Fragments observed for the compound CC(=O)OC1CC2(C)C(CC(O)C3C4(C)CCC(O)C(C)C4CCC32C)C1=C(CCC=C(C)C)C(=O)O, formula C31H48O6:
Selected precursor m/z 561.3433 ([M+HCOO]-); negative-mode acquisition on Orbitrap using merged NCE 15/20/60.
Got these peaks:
big peaks (> 30 %): 59.013 [C2H3O2-] / 515.336 [C31H47O6-]
mid-size peaks (5–30 %): 137.024 [C7H5O3-] / 189.164 [C14H21-] / 204.115 [C13H16O2-] / 215.143 [C15H19O-] / 219.138 [C14H19O2-] / 221.154 [C14H21O2-] / 393.315 [C28H41O-] / 455.315 [C29H43O4-] / 471.346 [C30H47O4-] / 473.326 [C29H45O5-]
